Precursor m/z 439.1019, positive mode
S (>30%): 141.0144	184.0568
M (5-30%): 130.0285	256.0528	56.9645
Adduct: [M+H]+
Formula: C24H17ClF2N2O2
Fragments: 256.0528 C15H11ClNO+, 184.0568 C9H8F2NO+, 141.0144 C7H3F2O+, 130.0285 C8H4NO+
Groups: amide; lactam; benzene ring; aryl fluoride; aryl chloride
Smiles: C1(=O)c2ccccc2C2(c3ccc(Cl)c(C)c3)N(C(=O)c3ccc(F)c(F)c3)CCN12
Name: (R)-VU 6008667
Instrument: Orbitrap ID-X
Collision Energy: 60% (normalized)
